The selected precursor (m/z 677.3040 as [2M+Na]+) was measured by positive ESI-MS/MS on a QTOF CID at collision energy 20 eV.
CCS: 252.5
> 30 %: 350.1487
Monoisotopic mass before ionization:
327.1583
Elemental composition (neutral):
C18H21N3O3
What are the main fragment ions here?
350.1487 C18H21N3NaO3+
